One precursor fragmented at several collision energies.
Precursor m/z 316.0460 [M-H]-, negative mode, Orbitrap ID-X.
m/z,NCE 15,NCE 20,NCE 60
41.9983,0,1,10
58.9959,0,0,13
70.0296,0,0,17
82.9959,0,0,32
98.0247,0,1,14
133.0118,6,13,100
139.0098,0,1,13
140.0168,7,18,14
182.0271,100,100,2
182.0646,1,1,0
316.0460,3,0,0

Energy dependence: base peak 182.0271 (C8H8NO2S-) at low CE -> 133.0118 (C8H5S-) at high CE.
fragments	182.0271 C8H8NO2S-; 140.0168 C6H6NOS-; 139.0098 C6H5NOS-; 133.0118 C8H5S-; 98.0247 C4H4NO2-; 82.9959 C4H3S-; 70.0296 C3H4NO-; 41.9983 CNO-
formula	C16H15NO2S2
smiles	N(CC(C)(O)c1cc2ccccc2s1)C(=O)c1ccsc1
